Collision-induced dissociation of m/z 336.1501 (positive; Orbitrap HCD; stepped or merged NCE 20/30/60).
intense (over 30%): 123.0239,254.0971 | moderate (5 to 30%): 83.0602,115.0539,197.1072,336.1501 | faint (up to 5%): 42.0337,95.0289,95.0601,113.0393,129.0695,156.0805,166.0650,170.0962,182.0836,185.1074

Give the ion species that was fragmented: [M+H]+. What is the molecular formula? C20H18FN3O. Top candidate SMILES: Cn1cc(C2CN(C(=O)c3ccccc3F)Cc3ccccc32)cn1.
